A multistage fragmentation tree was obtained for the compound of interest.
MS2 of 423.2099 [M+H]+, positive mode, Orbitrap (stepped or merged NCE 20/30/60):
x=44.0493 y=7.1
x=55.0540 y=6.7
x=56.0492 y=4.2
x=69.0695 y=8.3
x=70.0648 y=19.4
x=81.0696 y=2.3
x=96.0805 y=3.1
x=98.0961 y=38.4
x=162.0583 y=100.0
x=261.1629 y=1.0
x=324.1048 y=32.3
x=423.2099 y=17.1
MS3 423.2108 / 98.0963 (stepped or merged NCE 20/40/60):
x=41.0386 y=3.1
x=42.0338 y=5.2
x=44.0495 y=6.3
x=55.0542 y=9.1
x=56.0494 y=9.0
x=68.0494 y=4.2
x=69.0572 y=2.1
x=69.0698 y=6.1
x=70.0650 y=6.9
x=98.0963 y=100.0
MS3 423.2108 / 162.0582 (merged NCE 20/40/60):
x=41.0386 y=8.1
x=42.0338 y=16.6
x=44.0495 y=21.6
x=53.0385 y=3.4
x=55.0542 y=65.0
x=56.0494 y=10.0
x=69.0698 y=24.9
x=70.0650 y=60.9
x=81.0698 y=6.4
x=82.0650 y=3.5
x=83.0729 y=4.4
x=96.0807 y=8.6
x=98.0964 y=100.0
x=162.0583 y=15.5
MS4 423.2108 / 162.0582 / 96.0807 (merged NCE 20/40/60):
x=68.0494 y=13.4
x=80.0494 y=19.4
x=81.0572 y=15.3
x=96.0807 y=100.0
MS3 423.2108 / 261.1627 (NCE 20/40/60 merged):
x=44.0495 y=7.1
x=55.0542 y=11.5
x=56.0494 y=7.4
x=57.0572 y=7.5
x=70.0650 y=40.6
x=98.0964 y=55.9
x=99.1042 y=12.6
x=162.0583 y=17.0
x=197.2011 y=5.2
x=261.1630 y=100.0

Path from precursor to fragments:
C17H35N4O4S2+, minus C11H23N3O4S2 gives C6H12N+
C17H35N4O4S2+, minus C11H23N3O2S gives C6H12NO2S+, minus H2O2S gives C6H10N+
{"formula": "C17H34N4O4S2", "smiles": "N1(S(=O)(=O)N2CCCCCC2)CCCN(S(=O)(=O)N2CCCCCC2)CC1"}
